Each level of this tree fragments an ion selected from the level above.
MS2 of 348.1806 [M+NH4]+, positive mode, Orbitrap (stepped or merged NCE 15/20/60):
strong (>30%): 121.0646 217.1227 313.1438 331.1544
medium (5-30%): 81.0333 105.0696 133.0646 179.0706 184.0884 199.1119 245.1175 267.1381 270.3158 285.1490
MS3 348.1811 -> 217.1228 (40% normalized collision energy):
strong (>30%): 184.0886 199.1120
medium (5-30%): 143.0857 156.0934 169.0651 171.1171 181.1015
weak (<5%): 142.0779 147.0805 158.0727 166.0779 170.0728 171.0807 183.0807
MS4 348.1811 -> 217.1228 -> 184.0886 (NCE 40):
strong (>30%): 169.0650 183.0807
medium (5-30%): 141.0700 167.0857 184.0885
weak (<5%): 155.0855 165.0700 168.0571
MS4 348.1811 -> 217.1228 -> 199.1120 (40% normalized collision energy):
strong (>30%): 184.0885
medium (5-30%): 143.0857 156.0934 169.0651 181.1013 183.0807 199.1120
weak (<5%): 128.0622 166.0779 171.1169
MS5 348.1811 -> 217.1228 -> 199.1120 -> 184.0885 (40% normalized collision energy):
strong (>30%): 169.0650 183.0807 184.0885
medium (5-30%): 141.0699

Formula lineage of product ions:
C19H26NO5+ -(C5H9NO3)-> C14H17O2+ -(CH5O)-> C13H12O+
C19H26NO5+ -(C5H9NO3)-> C14H17O2+ -(H2O)-> C14H15O+ -(CH3)-> C13H12O+
1. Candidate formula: C19H22O5
2. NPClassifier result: Terpenoids > Diterpenoids > Colensane and Clerodane diterpenoids
3. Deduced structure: CC1=CC(=O)CC2C1(O)CCC(C)C21CC(c2ccoc2)OC1=O
4. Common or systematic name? 5'-(furan-3-yl)-4a-hydroxy-4,7-dimethylspiro[5,6,7,8a-tetrahydro-1H-naphthalene-8,3'-oxolane]-2,2'-dione
5. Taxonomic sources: Croton schiedeanus
